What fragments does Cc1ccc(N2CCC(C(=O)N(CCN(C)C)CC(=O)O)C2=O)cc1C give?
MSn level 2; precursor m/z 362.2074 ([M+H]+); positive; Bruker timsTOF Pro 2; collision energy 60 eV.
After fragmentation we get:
'216.103': 100 <C13H14NO2+>
'188.108': 44 <C12H14NO+>
'105.071': 40 <C8H9+>
'170.081': 29 <C8H12NO3+>
'72.082': 27 <C4H10N+>
'146.061': 26 <C9H8NO+>
'145.090': 19 <C10H11N+>
'160.113': 18 <C11H14N+>
'132.082': 17 <C9H10N+>
'201.079': 15 <C12H11NO2+>
'144.082': 12 <C10H10N+>
CCS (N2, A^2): 188.0
